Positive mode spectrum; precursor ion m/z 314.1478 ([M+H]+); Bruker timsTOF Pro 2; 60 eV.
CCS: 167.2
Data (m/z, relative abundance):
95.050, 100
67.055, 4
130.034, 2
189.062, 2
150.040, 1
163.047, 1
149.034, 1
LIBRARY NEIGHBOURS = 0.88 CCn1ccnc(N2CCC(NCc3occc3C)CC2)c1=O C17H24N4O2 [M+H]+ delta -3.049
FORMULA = C15H18F3N3O
PRECURSOR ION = C15H19F3N3O+
GROUPS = secondary amine; furan; imidazole; trifluoromethyl
SMILES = Cc1ccc(CNCC2CCc3nc(C(F)(F)F)cn3C2)o1
NAME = [(5-methylfuran-2-yl)methyl]({[2-(trifluoromethyl)-5H,6H,7H,8H-imidazo[1,2-a]pyridin-6-yl]methyl})amine
